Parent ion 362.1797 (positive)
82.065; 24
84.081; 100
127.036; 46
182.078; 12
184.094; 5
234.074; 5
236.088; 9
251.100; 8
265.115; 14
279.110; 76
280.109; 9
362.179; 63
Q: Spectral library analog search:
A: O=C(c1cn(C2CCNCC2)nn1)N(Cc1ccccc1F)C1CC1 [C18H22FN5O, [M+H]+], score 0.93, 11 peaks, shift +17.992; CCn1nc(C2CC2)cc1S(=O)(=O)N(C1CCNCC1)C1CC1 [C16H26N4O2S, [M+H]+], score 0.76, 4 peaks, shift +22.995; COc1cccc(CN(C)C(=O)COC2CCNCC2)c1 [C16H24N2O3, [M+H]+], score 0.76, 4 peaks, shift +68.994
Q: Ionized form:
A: [M+H]+
Q: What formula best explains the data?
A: C18H21F2N5O
Q: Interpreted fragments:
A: 184.094 C10H12F2N+; 182.078 C10H10F2N+; 127.036 C7H5F2+; 84.081 C5H10N+; 82.065 C5H8N+
Q: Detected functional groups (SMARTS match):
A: amide, secondary amine, benzene ring, piperidine, aryl fluoride
Q: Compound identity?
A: N-cyclopropyl-N-[(2,4-difluorophenyl)methyl]-1-(piperidin-4-yl)-1H-1,2,3-triazole-4-carboxamide
Q: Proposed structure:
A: O=C(c1cn(C2CCNCC2)nn1)N(Cc1ccc(F)cc1F)C1CC1
Q: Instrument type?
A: Bruker timsTOF Pro 2
Q: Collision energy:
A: 20 eV
Q: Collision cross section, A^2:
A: 187.7
